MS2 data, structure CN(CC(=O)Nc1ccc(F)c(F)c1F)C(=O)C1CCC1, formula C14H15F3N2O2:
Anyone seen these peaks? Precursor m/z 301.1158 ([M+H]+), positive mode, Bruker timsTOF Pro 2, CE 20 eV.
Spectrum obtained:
Product m/z      I(rel)
    83.0488          55
   126.0922         610
   154.0868         999
   219.0798          24
   221.1104          81
